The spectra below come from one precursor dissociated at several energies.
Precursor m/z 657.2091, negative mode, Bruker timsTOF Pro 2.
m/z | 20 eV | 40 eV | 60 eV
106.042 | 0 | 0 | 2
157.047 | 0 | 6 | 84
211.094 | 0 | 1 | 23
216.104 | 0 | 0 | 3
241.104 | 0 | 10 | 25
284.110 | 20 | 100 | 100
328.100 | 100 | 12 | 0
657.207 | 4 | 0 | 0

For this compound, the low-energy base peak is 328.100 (C15H16F2NO5-) and the high-energy base peak is 284.110 (C14H16F2NO3-).
{"adduct": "[2M-H]-", "formula": "C15H17F2NO5", "smiles": "O=C(CC(=O)O)NC1(c2ccc(OC(F)F)cc2)CCOCC1"}
